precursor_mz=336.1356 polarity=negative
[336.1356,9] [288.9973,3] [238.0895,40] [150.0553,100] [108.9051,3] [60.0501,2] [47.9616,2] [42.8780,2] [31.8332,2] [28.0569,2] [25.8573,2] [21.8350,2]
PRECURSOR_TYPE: [M-H]-. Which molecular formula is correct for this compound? C19H19N3O3. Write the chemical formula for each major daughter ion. 238.0895 C15H12NO2-. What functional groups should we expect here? amide; phenol; benzene ring. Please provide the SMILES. C(c1nc(C)no1)C(NC(=O)c1ccc(C)c(O)c1)c1ccccc1. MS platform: Bruker timsTOF Pro 2. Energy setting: 20 eV. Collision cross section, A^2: 195.5.
